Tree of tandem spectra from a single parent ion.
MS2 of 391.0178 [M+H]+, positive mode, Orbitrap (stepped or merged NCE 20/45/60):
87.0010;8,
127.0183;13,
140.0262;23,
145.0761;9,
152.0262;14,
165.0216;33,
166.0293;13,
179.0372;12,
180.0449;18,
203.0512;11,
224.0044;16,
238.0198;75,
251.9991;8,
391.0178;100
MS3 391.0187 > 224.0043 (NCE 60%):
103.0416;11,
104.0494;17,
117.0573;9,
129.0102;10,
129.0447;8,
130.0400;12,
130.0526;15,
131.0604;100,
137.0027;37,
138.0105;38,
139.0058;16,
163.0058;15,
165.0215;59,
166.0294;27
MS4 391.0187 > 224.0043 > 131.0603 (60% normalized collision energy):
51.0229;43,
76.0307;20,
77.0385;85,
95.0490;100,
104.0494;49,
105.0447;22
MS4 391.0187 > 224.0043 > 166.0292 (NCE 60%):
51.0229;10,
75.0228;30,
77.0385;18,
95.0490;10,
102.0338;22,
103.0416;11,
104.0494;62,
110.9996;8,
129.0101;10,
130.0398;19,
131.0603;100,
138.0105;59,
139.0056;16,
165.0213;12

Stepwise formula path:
C17H13Cl2N4OS+ -(C8H6ClNO)-> C9H7ClN3S+ -(CClNS)-> C8H7N2+
C17H13Cl2N4OS+ -(C8H6ClNO)-> C9H7ClN3S+ -(CNS)-> C8H7ClN2+
- What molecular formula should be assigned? C17H12Cl2N4OS
- Structural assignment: O=C1CN2NC(=S)N(c3ccc(Cl)cc3)C2=CN1c1ccc(Cl)cc1
